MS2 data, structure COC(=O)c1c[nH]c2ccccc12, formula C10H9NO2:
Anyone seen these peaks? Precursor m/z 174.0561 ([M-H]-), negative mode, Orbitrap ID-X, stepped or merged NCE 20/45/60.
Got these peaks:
174.0559[100.0] 142.0295[17.2] 65.9981[16.6] 159.0324[7.7] 144.0451[4.5] 115.0424[4.2] 114.0344[3.3]
